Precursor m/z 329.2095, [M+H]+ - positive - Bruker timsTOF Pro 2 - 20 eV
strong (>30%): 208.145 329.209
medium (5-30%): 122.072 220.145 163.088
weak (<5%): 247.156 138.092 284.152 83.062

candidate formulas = C17H24N6O (+3.2 ppm), C21H28O3 (-4.9 ppm), C9H28N8O3S (+5.2 ppm), C11H29ClN6O3 (+9.9 ppm); 24 CHNOPSFCl formulas within 10 ppm
formula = C17H24N6O
fragments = 247.156 C13H19N4O+, 220.145 C12H18N3O+, 208.145 C11H18N3O+, 163.088 C9H11N2O+, 122.072 C6H8N3+
rdbe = 9
smiles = C1(CNc2ncc(C)cn2)CCC(=O)N(CC)C1c1nccn1C
